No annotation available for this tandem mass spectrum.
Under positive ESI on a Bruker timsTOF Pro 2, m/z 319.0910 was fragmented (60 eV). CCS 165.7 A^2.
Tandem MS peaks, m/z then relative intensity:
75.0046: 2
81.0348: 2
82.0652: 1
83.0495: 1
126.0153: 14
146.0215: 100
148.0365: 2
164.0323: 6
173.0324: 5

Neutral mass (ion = [M+H]+): 319.0910 - 1.0073 = 318.0837 Da.
75 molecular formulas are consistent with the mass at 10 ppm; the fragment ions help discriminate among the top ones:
C9H15N6O5P -1.4 ppm, 100%
C13H13F3N2O4 +3.1 ppm, 100%
C11H10N8O4 +3.8 ppm, 100%
Spectrum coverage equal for C13H13F3N2O4 and C11H10N8O4. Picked C13H13F3N2O4, +3.1 ppm, RDBE 7.
Main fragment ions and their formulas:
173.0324 C7H4F3N2+, loss of C6H10O4
146.0215 C6H3F3N+, loss of C7H11NO4
126.0153 C6H2F2N+, loss of C7H12FNO4
Hence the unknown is O=C(NC1(C(=O)O)CCOCC1)c1ccc(C(F)(F)F)cn1, corresponding to C13H13F3N2O4.
